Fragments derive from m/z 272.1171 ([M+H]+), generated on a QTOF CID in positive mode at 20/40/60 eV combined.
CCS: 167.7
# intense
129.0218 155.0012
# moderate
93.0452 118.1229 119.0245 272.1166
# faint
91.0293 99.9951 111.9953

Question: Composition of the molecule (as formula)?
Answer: C12H18ClN3O2
Question: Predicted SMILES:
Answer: OCC(NC(=O)Nc1cncc(Cl)c1)C(C)(C)C
Question: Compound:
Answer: 1-(5-chloropyridin-3-yl)-3-[(2S)-1-hydroxy-3,3-dimethylbutan-2-yl]urea
